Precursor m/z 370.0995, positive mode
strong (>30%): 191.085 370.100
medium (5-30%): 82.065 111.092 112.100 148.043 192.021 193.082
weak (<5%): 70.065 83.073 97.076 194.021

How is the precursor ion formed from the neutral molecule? [M+H]+
What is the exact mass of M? 369.0914
Which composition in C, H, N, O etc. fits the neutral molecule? C16H20ClN3O3S
What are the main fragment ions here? 192.021 C10H7ClNO+; 148.043 C5H10NO2S+; 112.100 C6H12N2+; 111.092 C6H11N2+; 97.076 C5H9N2+; 83.073 C5H9N+; 82.065 C5H8N+; 70.065 C4H8N+
Total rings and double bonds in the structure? 8
Structure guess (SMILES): C(c1cc(-c2ccc(Cl)cc2)no1)N1CCCN(S(C)(=O)=O)CC1
MS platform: Bruker timsTOF Pro 2
Which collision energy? stepped 20/40/60 eV
Collision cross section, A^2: 189.6
